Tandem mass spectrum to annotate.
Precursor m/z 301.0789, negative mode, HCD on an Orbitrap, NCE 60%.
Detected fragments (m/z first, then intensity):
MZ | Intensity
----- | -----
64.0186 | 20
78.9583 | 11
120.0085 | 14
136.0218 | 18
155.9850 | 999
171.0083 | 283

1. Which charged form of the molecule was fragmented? [M-H]-
2. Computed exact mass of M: 302.0856
3. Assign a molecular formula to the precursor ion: C13H18ClN2O2S-
4. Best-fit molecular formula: C13H19ClN2O2S
5. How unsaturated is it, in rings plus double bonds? 5
6. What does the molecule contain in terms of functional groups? methoxy, aniline nitrogen, benzene ring, aryl chloride
7. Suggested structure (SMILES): C(C)(C)CNC(=S)Nc1cc(OC)c(Cl)cc1OC
8. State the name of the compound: 1-(4-chloro-2,5-dimethoxyphenyl)-3-(2-methylpropyl)thiourea
